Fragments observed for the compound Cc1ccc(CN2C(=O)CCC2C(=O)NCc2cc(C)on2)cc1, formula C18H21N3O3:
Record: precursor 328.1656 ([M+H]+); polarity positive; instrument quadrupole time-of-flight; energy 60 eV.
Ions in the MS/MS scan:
105.070: 100 <C8H9+>
79.055: 20 <C6H7+>
77.039: 19 <C6H5+>
103.055: 19 <C8H7+>
CCS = 178.6
